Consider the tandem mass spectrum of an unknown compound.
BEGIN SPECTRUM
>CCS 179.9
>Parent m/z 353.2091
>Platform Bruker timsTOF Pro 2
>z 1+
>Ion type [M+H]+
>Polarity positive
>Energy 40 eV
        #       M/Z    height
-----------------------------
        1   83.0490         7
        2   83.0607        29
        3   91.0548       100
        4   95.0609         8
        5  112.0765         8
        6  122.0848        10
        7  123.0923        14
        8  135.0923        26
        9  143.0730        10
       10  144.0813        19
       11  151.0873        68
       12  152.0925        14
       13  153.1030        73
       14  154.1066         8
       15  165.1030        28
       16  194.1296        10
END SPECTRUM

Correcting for [M+H]+, the parent compound comes out at 353.2091 - 1.0073 = 352.2018 Da.
Elemental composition C19H24N6O (+1.9 ppm, RDBE 11), picked from 36 formulas within 10 ppm.
What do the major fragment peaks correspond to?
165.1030 C9H13N2O+, loss of C10H12N4
153.1030 C8H13N2O+, loss of C11H12N4
151.0873 C8H11N2O+, loss of C11H14N4
135.0923 C8H11N2+, loss of C11H14N4O
123.0923 C7H11N2+, loss of C12H14N4O
91.0548 C7H7+, loss of C12H18N6O; benzyl/tropylium
83.0607 C4H7N2+, loss of C15H18N4O
Proposed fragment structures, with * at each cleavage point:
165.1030 *CC1CCOC1c1nccn1C
153.1030 *C1CCOC1c1nccn1C
151.0873 *C1CCOC1c1nccn1C
91.0548 *Cc1ccccc1
Confirmed: Cn1ccnc1C1OCCC1CNCc1cnnn1Cc1ccccc1 (C19H24N6O).
